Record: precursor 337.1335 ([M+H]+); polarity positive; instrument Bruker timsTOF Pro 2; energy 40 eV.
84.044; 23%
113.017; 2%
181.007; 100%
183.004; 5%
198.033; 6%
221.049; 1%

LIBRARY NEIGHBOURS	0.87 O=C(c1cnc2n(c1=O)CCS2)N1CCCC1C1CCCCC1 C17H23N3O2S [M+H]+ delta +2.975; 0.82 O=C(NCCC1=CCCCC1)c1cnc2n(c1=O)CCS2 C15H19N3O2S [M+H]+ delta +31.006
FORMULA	C15H20N4O3S
GROUPS	amide, lactam, thioether, pyrimidine
NAME	N-(1-tert-butyl-5-oxopyrrolidin-3-yl)-5-oxo-2H,3H,5H-[1,3]thiazolo[3,2-a]pyrimidine-6-carboxamide
SMILES	N(C(=O)c1cnc2n(c1=O)CCS2)C1CC(=O)N(C(C)(C)C)C1
